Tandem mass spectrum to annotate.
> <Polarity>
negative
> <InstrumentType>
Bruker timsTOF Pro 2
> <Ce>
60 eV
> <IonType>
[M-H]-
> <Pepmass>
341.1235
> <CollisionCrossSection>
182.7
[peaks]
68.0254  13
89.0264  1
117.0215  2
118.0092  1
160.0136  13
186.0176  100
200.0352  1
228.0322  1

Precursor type [M-H]-; M(neutral) = 341.1235 + 1.0073 = 342.1308 Da.
Elemental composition C15H17F3N4O2 (+1.2 ppm, RDBE 8), picked from 69 formulas within 10 ppm.
Annotated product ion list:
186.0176 C8H3F3NO-, loss of C7H13N3O
68.0254 C2H2N3-, loss of C13H14F3NO2
Annotated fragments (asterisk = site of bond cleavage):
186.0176 *NCc1ccc(O*)cc1C(F)(F)F
68.0254 *n1cncn1
With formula C15H17F3N4O2, the structure that explains the spectrum is CC(C)Oc1ccc(CNC(=O)Cn2cncn2)c(C(F)(F)F)c1.
